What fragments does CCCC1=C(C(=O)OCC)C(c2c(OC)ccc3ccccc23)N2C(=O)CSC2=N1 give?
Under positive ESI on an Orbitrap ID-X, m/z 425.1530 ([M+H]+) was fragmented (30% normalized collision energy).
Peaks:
strong (>30%): 263.107
medium (5-30%): 309.149 267.080 379.112 236.071 281.117 235.112
weak (<5%): 305.129
